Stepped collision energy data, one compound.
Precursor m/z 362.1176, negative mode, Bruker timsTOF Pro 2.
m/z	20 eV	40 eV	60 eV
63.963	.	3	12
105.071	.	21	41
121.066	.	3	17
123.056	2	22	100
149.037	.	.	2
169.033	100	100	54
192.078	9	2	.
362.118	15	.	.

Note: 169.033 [C8H9O2S-] is the top peak at low CE, replaced by 123.056 [C6H7N2O-] once the energy is high.
{"adduct": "[M-H]-", "fragments": "169.033 C8H9O2S-; 123.056 C6H7N2O-; 105.071 C8H9-; 63.963 O2S-", "formula": "C17H21N3O4S", "smiles": "Cc1ccc(NC(=O)CN(C)S(=O)(=O)c2ccc(C)c(C)c2)c(O)n1"}
